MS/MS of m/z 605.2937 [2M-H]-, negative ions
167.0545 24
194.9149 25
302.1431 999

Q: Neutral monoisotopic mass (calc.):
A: 303.1507
Q: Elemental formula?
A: C12H19F2N5O2
Q: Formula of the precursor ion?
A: C24H37F4N10O4-
Q: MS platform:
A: Bruker timsTOF Pro 2
Q: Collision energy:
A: 20 eV
Q: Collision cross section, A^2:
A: 277.3
